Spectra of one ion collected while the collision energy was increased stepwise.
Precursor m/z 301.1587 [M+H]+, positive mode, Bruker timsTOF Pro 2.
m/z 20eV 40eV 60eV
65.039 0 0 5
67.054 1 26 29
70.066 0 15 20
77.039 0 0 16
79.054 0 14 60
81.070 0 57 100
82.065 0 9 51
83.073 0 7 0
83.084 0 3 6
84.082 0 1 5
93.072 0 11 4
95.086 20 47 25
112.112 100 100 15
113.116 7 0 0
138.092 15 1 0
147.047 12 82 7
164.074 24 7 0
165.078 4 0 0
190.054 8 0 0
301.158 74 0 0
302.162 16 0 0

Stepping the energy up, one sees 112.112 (C7H14N+) lose its lead to 81.070 (C6H9+).
Note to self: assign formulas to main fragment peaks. 164.074 C6H14NO2S+, 147.047 C6H11O2S+, 138.092 C8H12NO+, 112.112 C7H14N+, 95.086 C7H11+, 82.065 C5H8N+, 81.070 C6H9+, 79.054 C6H7+
What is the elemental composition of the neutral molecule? C14H24N2O3S
SMILES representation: O=C(NCC1CCS(=O)(=O)CC1)NCC1(C2CC2)CC1
